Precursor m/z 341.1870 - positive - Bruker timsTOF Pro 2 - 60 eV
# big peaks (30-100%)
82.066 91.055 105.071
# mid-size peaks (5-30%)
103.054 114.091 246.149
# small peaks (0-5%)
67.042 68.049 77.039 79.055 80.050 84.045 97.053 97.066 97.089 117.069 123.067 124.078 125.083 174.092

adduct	[M+H]+
neutral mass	340.1787
diagnostic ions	91.055 = benzyl/tropylium; 77.039 = phenyl
formula	C20H24N2O3
groups	amide; methoxy; benzene ring; pyridine; pyrrolidine
smiles	COC1CC(COc2cccnc2)N(C(=O)CCc2ccccc2)C1
